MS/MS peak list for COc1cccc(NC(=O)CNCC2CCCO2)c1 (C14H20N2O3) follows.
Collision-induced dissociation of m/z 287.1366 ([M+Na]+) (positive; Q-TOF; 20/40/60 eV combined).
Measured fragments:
strong (>30%): 98.0970 154.1234 122.0248 287.1329
medium (5-30%): 126.0915 121.0410 171.1500
